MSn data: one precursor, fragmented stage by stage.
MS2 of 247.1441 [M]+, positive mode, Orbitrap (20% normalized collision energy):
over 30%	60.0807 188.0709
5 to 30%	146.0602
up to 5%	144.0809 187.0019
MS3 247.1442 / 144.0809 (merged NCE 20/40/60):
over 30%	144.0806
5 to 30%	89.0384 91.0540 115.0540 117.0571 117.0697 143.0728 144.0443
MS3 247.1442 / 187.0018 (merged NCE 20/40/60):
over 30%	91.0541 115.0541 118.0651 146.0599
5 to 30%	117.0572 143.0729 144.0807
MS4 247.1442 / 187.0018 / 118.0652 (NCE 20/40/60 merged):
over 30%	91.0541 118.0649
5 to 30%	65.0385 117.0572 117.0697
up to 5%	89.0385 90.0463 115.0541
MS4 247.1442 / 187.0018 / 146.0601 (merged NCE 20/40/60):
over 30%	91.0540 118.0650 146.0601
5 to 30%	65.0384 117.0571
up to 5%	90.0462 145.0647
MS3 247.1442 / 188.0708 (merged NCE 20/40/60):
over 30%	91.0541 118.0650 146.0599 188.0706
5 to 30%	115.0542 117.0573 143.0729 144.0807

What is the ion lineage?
C14H19N2O2+, minus C4H9NO2 gives C10H10N+
C14H19N2O2+, minus C3H9N gives C11H10NO2+
Formula: C14H19N2O2+
Class: Organic acids and derivatives > Carboxylic acids and derivatives > Amino acids, peptides, and analogues
Np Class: Alkaloids; Tryptophan alkaloids
Name: Hypaphorine
Smiles: C[N+](C)(C)C(Cc1c[nH]c2ccccc12)C(=O)O
